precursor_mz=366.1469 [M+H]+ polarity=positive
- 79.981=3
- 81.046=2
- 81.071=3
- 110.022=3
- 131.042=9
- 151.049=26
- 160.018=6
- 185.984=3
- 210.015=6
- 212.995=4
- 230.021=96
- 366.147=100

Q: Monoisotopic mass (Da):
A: 365.1385
Q: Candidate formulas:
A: C20H20ClN5 (-3.0 ppm), C15H22F3N3O2S (+3.1 ppm), C10H25F2N5O3S2 (+8.0 ppm); 85 CHNOPSFCl formulas within 10 ppm
Q: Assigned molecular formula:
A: C15H22F3N3O2S
Q: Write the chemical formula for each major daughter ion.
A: 212.995 C5H4F3N2O2S+; 151.049 C5H6F3N2+
Q: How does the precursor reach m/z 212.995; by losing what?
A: C10H19N
Q: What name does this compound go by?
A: 1-(2,2,2-trifluoroethyl)-N-{1,7,7-trimethylbicyclo[2.2.1]heptan-2-yl}-1H-pyrazole-4-sulfonamide
Q: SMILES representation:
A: CC1(C)C2CCC1(C)C(NS(=O)(=O)c1cnn(CC(F)(F)F)c1)C2
Q: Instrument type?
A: Bruker timsTOF Pro 2
Q: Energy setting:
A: stepped 20/40/60 eV
Q: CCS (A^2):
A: 186.9
